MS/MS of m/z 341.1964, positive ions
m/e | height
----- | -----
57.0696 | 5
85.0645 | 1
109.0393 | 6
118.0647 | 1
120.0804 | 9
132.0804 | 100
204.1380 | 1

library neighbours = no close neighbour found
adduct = [M+H]+
formula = C19H24N4O2
precursor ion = C19H25N4O2+
fragments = 132.0804 C9H10N+, 120.0804 C8H10N+, 109.0393 C5H5N2O+, 57.0696 C4H9+
groups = amide, benzene ring, pyrazole
smiles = CC(C)CC(=O)N1CCc2cc(CNC(=O)c3ccnn3C)ccc21
name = 1-METHYL-N-{[1-(3-METHYLBUTANOYL)-2,3-DIHYDRO-1H-INDOL-5-YL]METHYL}-1H-PYRAZOLE-5-CARBOXAMIDE
instrument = Orbitrap ID-X
collision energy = 60% (normalized)
